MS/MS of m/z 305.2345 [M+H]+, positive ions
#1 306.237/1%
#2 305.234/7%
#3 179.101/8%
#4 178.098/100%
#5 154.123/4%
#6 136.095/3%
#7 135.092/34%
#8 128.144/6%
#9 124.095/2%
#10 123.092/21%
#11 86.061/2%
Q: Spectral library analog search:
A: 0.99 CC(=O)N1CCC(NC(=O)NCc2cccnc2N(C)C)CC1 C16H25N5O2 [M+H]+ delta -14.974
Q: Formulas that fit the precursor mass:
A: C17H28N4O (+3.0 ppm), C17H36S2 (+4.5 ppm), C16H32O5 (+7.4 ppm); 8 CHNOPSFCl formulas within 10 ppm
Q: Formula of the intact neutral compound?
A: C17H28N4O
Q: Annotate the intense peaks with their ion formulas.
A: 178.098 C9H12N3O+; 154.123 C9H16NO+; 135.092 C8H11N2+; 128.144 C8H18N+; 123.092 C7H11N2+
Q: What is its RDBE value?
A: 6
Q: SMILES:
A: CC(C)N(CC1CCC1)C(=O)NCc1cccnc1N(C)C
Q: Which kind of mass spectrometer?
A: Bruker timsTOF Pro 2
Q: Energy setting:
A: 20 eV
Q: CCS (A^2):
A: 178.5
